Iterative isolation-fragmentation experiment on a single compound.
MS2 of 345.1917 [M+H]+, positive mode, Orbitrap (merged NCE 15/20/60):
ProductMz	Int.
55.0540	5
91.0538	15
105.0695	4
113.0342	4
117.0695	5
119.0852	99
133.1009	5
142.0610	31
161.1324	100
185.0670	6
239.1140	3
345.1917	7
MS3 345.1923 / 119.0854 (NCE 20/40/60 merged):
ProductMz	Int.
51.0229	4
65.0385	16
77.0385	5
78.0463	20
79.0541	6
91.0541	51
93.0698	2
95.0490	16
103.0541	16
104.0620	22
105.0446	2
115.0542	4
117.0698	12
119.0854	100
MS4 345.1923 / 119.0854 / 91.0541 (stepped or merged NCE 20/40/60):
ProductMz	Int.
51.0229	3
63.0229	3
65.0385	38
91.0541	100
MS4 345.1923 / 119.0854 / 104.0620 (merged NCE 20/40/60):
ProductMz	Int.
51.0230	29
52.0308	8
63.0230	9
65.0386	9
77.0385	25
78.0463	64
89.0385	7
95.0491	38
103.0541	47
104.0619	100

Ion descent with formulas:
C18H25N4O3+, minus C9H14N4O3 gives C9H11+, minus C2H4 gives C7H7+
C18H25N4O3+, minus C9H14N4O3 gives C9H11+, minus CH3 gives C8H8+
From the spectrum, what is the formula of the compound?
C18H24N4O3
Resolved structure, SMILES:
CCc1ccc(C(NC(=O)N2CC3(C2)NC(=O)NC3=O)C(C)C)cc1
